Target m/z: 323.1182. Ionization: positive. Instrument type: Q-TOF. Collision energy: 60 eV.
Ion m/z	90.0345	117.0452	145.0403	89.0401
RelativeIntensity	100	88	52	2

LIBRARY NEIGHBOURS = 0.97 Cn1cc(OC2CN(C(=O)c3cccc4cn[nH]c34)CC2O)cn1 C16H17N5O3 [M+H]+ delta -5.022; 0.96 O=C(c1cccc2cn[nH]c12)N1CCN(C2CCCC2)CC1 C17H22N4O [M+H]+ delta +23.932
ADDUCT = [M+H]+
FORMULA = C14H18N4O3S
FRAGMENTS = 145.0403 C8H5N2O+, 117.0452 C7H5N2+
SMILES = CCNS(=O)(=O)C1CCN(C(=O)c2cccc3cn[nH]c23)C1
